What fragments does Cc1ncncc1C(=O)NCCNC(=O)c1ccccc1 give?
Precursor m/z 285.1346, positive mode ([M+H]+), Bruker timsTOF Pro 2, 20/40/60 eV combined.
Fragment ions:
285.1356 11 C15H17N4O2+
164.0832 9 C8H10N3O+
163.0984 2 C8H11N4+
148.0775 8 C9H10NO+
147.0924 6 C9H11N2+
121.0407 10 C6H5N2O+
105.0346 100 C7H5O+
93.0461 3 C5H5N2+
77.0399 36 C6H5+
